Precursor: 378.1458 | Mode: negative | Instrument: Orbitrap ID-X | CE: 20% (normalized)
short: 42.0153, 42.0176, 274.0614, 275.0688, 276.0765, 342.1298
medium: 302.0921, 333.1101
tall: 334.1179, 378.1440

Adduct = [M-H]-
Candidate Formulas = C21H21N3O4 (-0.3 ppm), C18H25ClF3NO2 (+1.3 ppm), C12H27ClFN3O7 (+2.4 ppm), C19H26NO5P (-4.7 ppm); 45 CHNOPSFCl formulas within 5 ppm
Formula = C21H21N3O4
Rdbe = 13
Class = Organoheterocyclic compounds > Diazanaphthalenes > Benzodiazines
Groups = alcohol; methoxy; aniline nitrogen; benzene ring; pyrimidine; alkyne
Smiles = n1cnc(Nc2cccc(C#C)c2)c2cc(OCCO)c(OCCOC)cc12
